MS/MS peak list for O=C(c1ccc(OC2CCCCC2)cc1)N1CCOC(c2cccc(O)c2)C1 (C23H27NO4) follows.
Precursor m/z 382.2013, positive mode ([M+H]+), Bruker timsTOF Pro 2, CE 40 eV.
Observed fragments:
m/z 93.034 : 4 (C6H5O+), 119.050 : 5 (C8H7O+), 121.029 : 100 (C7H5O2+), 180.102 : 9 (C10H14NO2+), 213.091 : 4 (C14H13O2+)
CCS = 203.0
